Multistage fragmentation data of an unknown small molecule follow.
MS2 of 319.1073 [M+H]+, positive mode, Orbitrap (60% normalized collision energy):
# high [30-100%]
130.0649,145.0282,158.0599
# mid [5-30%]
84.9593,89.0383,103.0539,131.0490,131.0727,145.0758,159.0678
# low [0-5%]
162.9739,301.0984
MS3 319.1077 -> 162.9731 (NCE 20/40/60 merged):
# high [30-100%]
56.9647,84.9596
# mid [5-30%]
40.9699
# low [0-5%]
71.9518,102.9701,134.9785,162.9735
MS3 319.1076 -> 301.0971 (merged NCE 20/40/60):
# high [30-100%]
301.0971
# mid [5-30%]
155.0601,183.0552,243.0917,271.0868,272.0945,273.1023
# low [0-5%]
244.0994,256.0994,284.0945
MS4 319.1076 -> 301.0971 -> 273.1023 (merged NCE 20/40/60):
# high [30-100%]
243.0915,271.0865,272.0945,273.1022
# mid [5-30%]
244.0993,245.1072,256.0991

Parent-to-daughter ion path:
C19H15N2O3+ -(H2O)-> C19H13N2O2+ -(CO)-> C18H13N2O+
1. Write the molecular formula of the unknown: C19H14N2O3
2. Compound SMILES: O=C(NCc1ccc(-c2ccco2)nc1)c1cc2ccccc2o1
